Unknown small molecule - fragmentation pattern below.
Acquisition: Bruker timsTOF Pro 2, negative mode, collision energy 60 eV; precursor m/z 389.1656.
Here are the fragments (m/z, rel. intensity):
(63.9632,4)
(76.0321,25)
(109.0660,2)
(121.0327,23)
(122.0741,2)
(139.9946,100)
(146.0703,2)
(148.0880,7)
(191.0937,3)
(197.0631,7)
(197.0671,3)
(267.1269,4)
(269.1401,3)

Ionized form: [M-H]-. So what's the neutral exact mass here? 390.1726. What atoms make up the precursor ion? C19H25N4O3S-. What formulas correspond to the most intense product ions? 197.0631 C10H13O2S-, 121.0327 C4H9O2S-, 76.0321 C6H4-. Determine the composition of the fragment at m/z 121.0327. C4H9O2S-. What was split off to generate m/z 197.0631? C9H12N4O. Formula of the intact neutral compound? C19H26N4O3S. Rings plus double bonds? 9. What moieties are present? amide; benzene ring. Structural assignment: CCCCS(=O)(=O)c1ccc(C(=O)NC2CCc3nc(CC)nn3C2)cc1. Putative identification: 4-(butane-1-sulfonyl)-N-{2-ethyl-5H,6H,7H,8H-[1,2,4]triazolo[1,5-a]pyridin-6-yl}benzamide.
